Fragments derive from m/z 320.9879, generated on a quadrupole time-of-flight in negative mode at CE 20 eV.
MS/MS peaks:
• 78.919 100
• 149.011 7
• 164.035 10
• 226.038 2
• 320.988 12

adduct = [M-H]-
neutral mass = 321.9953
precursor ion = C13H10BrN2O3-
fragments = 164.035 C8H6NO3-, 149.011 C7H3NO3-, 78.919 Br-
diagnostic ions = 78.919 = bromide
formula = C13H11BrN2O3
rdbe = 9
groups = amide, phenol, methoxy, benzene ring, pyridine, aryl bromide
smiles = COc1ccc(O)c(NC(=O)c2ncccc2Br)c1
name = 3-bromo-N-(2-hydroxy-5-methoxyphenyl)pyridine-2-carboxamide
